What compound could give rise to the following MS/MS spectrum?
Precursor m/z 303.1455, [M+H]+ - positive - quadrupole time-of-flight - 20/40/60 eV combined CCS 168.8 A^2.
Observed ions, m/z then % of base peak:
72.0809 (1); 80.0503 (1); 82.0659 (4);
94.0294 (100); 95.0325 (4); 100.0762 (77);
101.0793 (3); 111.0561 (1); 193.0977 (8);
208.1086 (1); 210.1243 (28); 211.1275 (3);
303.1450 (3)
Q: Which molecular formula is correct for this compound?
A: C15H18N4O3
Q: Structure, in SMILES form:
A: CC1OCCN(C(=O)c2ccc[nH]2)C1c1nc(C2CC2)no1
Q: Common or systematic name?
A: (2R,3S)-3-(3-cyclopropyl-1,2,4-oxadiazol-5-yl)-2-methyl-4-(1H-pyrrole-2-carbonyl)morpholine
